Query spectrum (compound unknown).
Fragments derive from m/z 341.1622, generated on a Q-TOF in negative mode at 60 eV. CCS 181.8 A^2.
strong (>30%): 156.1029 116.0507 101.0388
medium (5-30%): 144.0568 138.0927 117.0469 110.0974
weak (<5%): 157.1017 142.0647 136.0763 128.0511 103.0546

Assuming [M-H]-, what neutral mass results? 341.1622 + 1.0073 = 342.1695 Da.
Accurate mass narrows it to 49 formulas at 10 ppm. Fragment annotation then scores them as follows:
C18H22N4O3 +0.8 ppm, 100%
C15H23FN4O4 -2.5 ppm, 100%
C13H23ClN8O +3.3 ppm, 100%
Equal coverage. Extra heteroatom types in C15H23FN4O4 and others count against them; C18H22N4O3 stands (+0.8 ppm, RDBE 10).
Interpreting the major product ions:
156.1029 C8H14NO2-, loss of C10H7N3O
144.0568 C8H6N3-, loss of C10H15NO3
138.0927 C8H12NO-, loss of C10H9N3O2
136.0763 C8H10NO-, loss of C10H11N3O2
110.0974 C7H12N-, loss of C11H9N3O3
103.0546 C8H7-, loss of C10H14N4O3
The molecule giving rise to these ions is O=C(O)CCC1CCCCN1C(=O)Cn1cc(-c2ccccc2)nn1 (C18H22N4O3).
